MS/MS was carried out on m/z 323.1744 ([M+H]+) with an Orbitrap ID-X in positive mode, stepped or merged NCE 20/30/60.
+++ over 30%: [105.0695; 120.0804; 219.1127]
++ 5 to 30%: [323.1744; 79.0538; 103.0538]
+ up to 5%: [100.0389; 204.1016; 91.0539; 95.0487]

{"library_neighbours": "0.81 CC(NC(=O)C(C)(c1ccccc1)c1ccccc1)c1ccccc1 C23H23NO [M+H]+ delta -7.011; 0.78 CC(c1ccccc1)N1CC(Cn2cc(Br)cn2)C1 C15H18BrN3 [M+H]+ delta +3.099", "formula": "C20H22N2O2", "rdbe": "11", "smiles": "Cc1ccc(N2CC(C(=O)NC(C)c3ccccc3)CC2=O)cc1", "name": "1-(4-methylphenyl)-5-oxo-N-(1-phenylethyl)pyrrolidine-3-carboxamide"}
